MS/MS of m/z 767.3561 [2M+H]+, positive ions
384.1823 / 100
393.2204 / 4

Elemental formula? C23H21N5O
MS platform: Bruker timsTOF Pro 2
Collision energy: stepped 20/40/60 eV
Collision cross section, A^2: 282.1
